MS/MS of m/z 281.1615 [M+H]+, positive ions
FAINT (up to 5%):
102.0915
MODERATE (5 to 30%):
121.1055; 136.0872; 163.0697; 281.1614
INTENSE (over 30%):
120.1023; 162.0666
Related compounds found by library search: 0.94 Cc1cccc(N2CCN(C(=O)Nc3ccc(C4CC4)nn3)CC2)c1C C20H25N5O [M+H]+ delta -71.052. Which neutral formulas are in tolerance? C10H21FN4O4 (-1.6 ppm), C13H20N4O3 (+2.4 ppm), C12H25ClN2O3 (-4.1 ppm); 12 CHNOPSFCl formulas within 10 ppm. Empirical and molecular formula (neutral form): C13H20N4O3. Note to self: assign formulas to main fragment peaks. 162.0666 C8H8N3O+, 136.0872 C7H10N3+, 120.1023 C5H14NO2+. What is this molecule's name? 1-(6-cyclopropylpyridazin-3-yl)-3-[3-hydroxy-2-(hydroxymethyl)-2-methylpropyl]urea. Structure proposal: CC(CO)(CO)CNC(=O)Nc1ccc(C2CC2)nn1. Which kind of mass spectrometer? Bruker timsTOF Pro 2. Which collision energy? 20 eV. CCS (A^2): 166.3.
